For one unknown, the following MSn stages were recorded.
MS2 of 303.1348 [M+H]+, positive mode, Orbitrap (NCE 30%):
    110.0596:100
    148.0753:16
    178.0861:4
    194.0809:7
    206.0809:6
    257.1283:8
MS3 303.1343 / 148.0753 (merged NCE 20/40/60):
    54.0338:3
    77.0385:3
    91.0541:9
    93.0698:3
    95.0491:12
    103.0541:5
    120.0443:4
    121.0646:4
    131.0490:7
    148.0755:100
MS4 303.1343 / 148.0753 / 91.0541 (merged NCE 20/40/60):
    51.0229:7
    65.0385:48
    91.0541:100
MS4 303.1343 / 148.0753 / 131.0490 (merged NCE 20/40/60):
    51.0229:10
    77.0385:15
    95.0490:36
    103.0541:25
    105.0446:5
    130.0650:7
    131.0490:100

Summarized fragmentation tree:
C16H19N2O4+, minus C7H9NO3 gives C9H10NO+, minus C2H3NO gives C7H7+
C16H19N2O4+, minus C7H9NO3 gives C9H10NO+, minus H3N gives C9H7O+
Anyone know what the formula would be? C16H18N2O4
SMILES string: Cc1nc(CN2CCOc3ccccc3C2C(=O)O)oc1C
